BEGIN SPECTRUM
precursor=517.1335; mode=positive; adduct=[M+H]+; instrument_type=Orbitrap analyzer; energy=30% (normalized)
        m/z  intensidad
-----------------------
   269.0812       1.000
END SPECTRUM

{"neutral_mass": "516.1268", "formula": "C25H24O12", "fragments": "269.0812 C16H13O4+", "smiles": "COc1ccc(-c2coc3cc(OC4OC(COC(=O)CC(=O)O)C(O)C(O)C4O)ccc3c2=O)cc1", "name": "Formononetin 7-O-glucoside-6''-O-malonate", "main_family": "Fabaceae"}
